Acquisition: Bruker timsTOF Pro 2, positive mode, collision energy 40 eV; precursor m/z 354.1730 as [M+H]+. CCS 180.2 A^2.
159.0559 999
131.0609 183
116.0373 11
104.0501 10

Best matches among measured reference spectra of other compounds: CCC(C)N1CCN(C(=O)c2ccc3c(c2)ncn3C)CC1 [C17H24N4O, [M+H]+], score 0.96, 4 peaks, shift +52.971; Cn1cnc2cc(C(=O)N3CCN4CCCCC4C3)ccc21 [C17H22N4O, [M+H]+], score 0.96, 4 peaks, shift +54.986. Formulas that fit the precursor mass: C16H29F2NOS2 (-0.4 ppm), C19H20FN5O (+1.5 ppm), C15H29Cl2N3O2 (+5.8 ppm); 45 CHNOPSFCl formulas within 10 ppm. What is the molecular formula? C19H20FN5O. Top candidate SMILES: Cn1cnc2cc(C(=O)N3CCCN(c4ncccc4F)CC3)ccc21. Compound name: 5-[4-(3-fluoropyridin-2-yl)-1,4-diazepane-1-carbonyl]-1-methyl-1H-1,3-benzodiazole.
